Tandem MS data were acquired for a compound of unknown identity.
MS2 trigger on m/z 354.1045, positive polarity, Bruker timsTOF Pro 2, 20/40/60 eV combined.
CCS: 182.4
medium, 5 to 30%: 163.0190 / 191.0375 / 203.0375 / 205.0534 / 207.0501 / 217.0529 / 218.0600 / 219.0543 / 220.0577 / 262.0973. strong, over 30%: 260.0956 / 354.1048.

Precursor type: [M+H]+
Based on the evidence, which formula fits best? C16H20ClN3O2S
Detected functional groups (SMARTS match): aniline nitrogen, sulfonamide, benzene ring, pyridine, piperidine, aryl chloride
SMILES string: CCS(=O)(=O)NC1CCN(c2ccnc3cc(Cl)ccc23)CC1
